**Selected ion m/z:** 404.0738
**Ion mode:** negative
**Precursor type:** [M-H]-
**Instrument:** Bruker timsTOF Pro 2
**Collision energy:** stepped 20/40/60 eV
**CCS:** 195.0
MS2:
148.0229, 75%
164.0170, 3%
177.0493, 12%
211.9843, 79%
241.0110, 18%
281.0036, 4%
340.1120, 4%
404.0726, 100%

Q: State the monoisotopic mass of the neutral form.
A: 405.0817
Q: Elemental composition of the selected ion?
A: C18H18N3O4S2-
Q: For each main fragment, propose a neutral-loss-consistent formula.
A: 241.0110 C9H9N2O2S2-, 211.9843 C8H6NO2S2-, 148.0229 C8H6NS-
Q: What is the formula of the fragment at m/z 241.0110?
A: C9H9N2O2S2-
Q: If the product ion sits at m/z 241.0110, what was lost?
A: C9H9NO2
Q: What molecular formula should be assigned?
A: C18H19N3O4S2
Q: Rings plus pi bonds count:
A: 11
Q: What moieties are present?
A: amide, methoxy, sulfonamide, benzene ring, thiazole
Q: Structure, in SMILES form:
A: COc1cccc(NC(=O)CN(C)S(=O)(=O)c2ccc3nc(C)sc3c2)c1
